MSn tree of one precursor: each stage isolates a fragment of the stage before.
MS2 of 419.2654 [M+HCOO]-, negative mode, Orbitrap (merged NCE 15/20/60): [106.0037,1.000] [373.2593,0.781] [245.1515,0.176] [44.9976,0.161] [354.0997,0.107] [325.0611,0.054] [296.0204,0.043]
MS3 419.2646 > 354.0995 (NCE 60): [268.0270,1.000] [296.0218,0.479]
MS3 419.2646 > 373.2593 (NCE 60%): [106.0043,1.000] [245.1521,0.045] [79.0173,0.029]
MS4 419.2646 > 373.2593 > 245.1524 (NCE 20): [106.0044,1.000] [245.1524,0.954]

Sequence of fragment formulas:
C22H35N4O4- -(CH2O2)-> C21H33N4O2- -(C7H14NO)-> C14H19N3O-
{"formula": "C21H34N4O2", "smiles": "CCCCC1CCC(c2nc(C#N)c(NCCCN3CCOCC3)o2)CC1"}
